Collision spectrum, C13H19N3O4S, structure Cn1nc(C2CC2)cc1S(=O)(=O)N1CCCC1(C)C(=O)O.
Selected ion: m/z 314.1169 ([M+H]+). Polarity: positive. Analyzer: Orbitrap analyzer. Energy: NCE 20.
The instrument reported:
mz,intensity,formula
268.1120,88,C12H18N3O2S+
286.1226,25,C12H20N3O3S+
314.1174,999,C13H20N3O4S+
